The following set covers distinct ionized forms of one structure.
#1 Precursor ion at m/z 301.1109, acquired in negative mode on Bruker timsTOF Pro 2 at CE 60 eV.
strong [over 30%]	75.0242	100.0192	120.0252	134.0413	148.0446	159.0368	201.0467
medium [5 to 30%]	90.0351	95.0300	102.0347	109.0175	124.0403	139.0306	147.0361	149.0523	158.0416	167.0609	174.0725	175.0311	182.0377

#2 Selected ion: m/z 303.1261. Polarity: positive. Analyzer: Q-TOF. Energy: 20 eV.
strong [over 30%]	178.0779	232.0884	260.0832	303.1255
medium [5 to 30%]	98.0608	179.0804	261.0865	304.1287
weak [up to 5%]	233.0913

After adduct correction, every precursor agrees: 302.1182 from 301.1109 as [M-H]-, 302.1188 from 303.1261 as [M+H]+.
Formula	C15H15FN4O2
Fragments	from the [M-H]- precursor, 201.0467 C11H6FN2O-, 159.0368 C9H4FN2-, 139.0306 C9H3N2-, 95.0300 C6H4F-, 75.0242 C6H3-
Smiles	c1(NC(=O)C2CC(=O)N(C)C2)cnn(-c2ccccc2F)c1
Name	N-[1-(2-fluorophenyl)-1H-pyrazol-4-yl]-1-methyl-5-oxopyrrolidine-3-carboxamide
